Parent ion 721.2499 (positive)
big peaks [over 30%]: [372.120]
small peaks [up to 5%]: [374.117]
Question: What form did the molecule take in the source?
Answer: [2M+Na]+
Question: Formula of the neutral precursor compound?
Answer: C16H20ClN5O2
Question: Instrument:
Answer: Bruker timsTOF Pro 2
Question: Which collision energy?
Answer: 40 eV
Question: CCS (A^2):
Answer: 260.8
